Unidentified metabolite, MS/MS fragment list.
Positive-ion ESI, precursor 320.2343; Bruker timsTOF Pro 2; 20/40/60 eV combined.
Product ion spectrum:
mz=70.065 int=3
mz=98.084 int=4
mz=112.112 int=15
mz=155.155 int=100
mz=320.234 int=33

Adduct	[M+H]+
Formula	C18H29N3O2
Smiles	N1(C(C(=O)Nc2ccc(OCC)cc2)C(C)C)CCN(C)CC1
Name	N-(4-ethoxyphenyl)-3-methyl-2-(4-methylpiperazin-1-yl)butanamide
